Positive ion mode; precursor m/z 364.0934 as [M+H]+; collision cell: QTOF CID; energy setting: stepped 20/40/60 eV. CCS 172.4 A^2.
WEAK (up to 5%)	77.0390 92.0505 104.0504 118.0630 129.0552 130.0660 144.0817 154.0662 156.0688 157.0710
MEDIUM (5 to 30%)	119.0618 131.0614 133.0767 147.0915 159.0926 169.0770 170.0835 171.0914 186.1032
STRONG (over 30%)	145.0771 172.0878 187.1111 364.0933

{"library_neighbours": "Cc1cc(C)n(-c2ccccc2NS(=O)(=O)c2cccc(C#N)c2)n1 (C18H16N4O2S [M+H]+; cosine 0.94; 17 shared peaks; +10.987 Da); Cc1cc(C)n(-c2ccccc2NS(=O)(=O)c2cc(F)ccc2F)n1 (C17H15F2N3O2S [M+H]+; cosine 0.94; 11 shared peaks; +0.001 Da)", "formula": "C17H15F2N3O2S", "precursor_ion": "C17H16F2N3O2S+", "fragments": "171.0914 C11H11N2+, 170.0835 C11H10N2+", "smiles": "O=S(=O)(Nc1ccccc1-n1nc(C)cc1C)c1c(F)cccc1F", "name": "N-[2-(3,5-dimethyl-1H-pyrazol-1-yl)phenyl]-2,6-difluorobenzene-1-sulfonamide"}
